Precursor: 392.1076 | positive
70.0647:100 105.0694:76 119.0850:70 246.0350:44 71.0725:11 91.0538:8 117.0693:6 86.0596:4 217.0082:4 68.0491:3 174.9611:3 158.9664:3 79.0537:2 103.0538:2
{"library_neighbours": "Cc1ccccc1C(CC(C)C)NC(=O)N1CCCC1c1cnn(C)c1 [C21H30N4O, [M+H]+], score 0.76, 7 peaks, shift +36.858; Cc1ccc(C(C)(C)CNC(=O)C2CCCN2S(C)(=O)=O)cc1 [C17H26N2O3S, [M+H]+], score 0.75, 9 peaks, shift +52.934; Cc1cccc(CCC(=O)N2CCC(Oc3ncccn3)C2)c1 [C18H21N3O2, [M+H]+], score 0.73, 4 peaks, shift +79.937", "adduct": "[M+H]+", "neutral_mass": "391.1009", "candidate_formulas": "C10H20ClF2N7O3S (-0.4 ppm), C18H24ClF2NS2 (-0.9 ppm), C20H22ClNO3S (-1.5 ppm); 76 CHNOPSFCl formulas within 5 ppm", "formula": "C20H22ClNO3S", "fragments": "246.0350 C10H13ClNO2S+, 119.0850 C9H11+, 117.0693 C9H9+, 105.0694 C8H9+, 91.0538 C7H7+, 86.0596 C4H8NO+, 71.0725 C4H9N+, 70.0647 C4H8N+", "diagnostic_ions": "91.0538 = benzyl/tropylium, 70.0647 = pyrrolinium (proline/pyrrolidine immonium)", "smiles": "Cc1ccccc1CCC(=O)N1CCC(S(=O)(=O)c2ccc(Cl)cc2)C1", "instrument": "Orbitrap ID-X", "collision_energy": "NCE 60"}
